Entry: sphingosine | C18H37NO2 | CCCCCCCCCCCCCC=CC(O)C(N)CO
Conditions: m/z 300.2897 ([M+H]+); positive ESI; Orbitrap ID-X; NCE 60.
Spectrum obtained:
**+++ [>30%]** 69.070 [C5H9+], 67.054 [C5H7+], 57.070 [C4H9+], 56.049 [C3H6N+], 55.054 [C4H7+]
**++ [5-30%]** 95.085 [C7H11+], 93.070 [C7H9+], 83.085 [C6H11+], 82.065 [C5H8N+], 81.070 [C6H9+], 79.054 [C6H7+], 41.039 [C3H5+]
